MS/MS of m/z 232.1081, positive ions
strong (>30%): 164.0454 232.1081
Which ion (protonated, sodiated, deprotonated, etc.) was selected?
[M+H]+
Possible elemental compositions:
C12H13N3O2 (+0.2 ppm), C7H16F3N3S (-3.8 ppm), C9H14FN3O3 (-4.7 ppm); 5 CHNOPSFCl formulas within 5 ppm
Which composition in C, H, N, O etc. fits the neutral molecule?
C12H13N3O2
Peak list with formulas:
164.0454 C7H6N3O2+
Substructures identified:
carboxylic acid; pyridine; pyrazole
Give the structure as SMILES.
n1cc(C(=O)O)cc2cnn(C3CCCC3)c12
MS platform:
Orbitrap ID-X
CE:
20% (normalized)
